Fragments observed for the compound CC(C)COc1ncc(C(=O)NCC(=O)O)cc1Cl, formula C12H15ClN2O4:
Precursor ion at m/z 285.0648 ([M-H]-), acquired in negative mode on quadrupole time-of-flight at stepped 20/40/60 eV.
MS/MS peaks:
strong (>30%): 127.9909 [C5H3ClNO-] 162.0436 [C8H6N2O2-] 184.0536 [C9H11ClNO-] 241.0750 [C11H14ClN2O2-] 285.0647 [C12H14ClN2O4-]
medium (5-30%): 131.0252 [C7H3N2O-] 148.0284 [C7H4N2O2-] 149.0359 [C7H5N2O2-] 167.0014 [C7H4ClN2O-]
weak (<5%): 93.0224 140.9985 205.0985 [C11H13N2O2-]
Ion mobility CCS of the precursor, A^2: 176.1
